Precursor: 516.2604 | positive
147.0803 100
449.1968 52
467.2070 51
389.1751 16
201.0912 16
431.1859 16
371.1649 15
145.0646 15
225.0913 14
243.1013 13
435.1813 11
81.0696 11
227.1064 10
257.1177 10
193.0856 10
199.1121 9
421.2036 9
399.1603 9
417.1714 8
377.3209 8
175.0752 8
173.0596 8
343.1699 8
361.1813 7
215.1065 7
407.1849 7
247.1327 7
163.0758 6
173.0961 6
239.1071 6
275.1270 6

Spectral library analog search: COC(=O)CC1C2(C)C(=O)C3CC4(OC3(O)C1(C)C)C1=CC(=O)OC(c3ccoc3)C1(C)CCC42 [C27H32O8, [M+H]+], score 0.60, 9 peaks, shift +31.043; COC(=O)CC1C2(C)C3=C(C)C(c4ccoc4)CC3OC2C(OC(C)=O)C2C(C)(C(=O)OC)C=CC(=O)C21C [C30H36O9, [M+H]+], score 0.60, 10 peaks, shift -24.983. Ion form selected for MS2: [M+NH4]+. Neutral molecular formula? C28H34O8. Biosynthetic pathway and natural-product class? Terpenoids > Triterpenoids. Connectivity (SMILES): COC(=O)CC1C2(C)C3=C(C)C(c4ccoc4)CC3OC2C(O)C2C(C)(C(=O)OC)C=CC(=O)C21C. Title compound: Deacetylnimbin. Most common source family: Meliaceae. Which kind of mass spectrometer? Orbitrap ID-X. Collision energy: 30% (normalized).
